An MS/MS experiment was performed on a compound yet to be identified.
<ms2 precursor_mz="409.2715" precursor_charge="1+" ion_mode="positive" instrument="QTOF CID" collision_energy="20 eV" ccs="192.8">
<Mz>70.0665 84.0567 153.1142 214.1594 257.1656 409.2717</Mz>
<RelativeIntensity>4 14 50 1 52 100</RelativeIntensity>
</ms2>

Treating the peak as [M+H]+ leaves a neutral of 409.2715 - 1.0073 = 408.2642 Da.
Accurate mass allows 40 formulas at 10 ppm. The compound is C23H32N6O (+1.1 ppm, 11 rings plus double bonds).
Diagnostic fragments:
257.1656 C16H21N2O+, loss of C7H12N4
153.1142 C7H13N4+, loss of C16H20N2O
84.0567 C3H6N3+, loss of C20H27N3O
70.0665 C4H8N+, loss of C19H25N5O; pyrrolinium (proline/pyrrolidine immonium)
Suggested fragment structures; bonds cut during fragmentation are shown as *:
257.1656 *C(=O)NC1CCC2CN(Cc3ccccc3)CC2C1
153.1142 *N1CCCC1c1nncn1C
84.0567 *c1nncn1C
70.0665 *C1CCCN1*
It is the C23H32N6O compound drawn as C1CC(c2nncn2C)N(C(=O)NC2CCC3CN(Cc4ccccc4)CC3C2)C1.
